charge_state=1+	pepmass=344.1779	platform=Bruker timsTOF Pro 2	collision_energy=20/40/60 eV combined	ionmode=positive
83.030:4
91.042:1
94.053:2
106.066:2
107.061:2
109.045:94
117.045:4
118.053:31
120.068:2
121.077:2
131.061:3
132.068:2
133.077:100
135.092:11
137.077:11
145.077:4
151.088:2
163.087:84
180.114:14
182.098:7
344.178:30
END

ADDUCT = [M+H]+
FORMULA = C19H22FN3O2
PRECURSOR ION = C19H23FN3O2+
FRAGMENTS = 180.114 C9H14N3O+; 137.077 C9H10F+; 133.077 C8H9N2+; 118.053 C7H6N2+; 109.045 C7H6F+
GROUPS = amide; benzene ring; pyrimidine; aryl fluoride
SMILES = c1cccc(CC(C)C(=O)NC2(c3ncccn3)CCOCC2)c1F
NAME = 3-(2-fluorophenyl)-2-methyl-N-[4-(pyrimidin-2-yl)oxan-4-yl]propanamide
